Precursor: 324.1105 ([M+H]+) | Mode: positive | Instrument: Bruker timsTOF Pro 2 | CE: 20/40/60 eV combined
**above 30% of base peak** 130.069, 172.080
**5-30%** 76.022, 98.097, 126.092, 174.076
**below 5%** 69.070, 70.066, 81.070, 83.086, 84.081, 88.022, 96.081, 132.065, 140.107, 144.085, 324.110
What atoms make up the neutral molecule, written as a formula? C11H16F3N5OS
Compound: 1-(3-methylpiperidin-1-yl)-2-{[1-(2,2,2-trifluoroethyl)-1H-1,2,3,4-tetrazol-5-yl]sulfanyl}ethan-1-one
Give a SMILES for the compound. CC1CCCN(C(=O)CSc2nnnn2CC(F)(F)F)C1
